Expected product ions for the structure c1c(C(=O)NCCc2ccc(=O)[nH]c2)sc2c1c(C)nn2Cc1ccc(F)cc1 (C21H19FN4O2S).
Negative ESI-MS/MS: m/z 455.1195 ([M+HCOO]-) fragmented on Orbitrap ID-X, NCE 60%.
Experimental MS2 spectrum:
strong (>30%): 136.0097 [C6H4N2S-] 41.9981 [CNO-]
medium (5-30%): 245.0555 [C13H10FN2S-] 44.9977
